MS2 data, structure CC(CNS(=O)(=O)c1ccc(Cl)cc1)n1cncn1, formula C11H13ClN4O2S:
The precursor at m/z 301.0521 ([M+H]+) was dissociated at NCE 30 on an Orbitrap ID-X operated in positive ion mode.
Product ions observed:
70.040 Th, 86 [C2H4N3+]
129.010 Th, 3
139.006 Th, 11
174.961 Th, 100 [C6H4ClO2S+]
232.019 Th, 45 [C9H11ClNO2S+]
301.052 Th, 8 [C11H14ClN4O2S+]
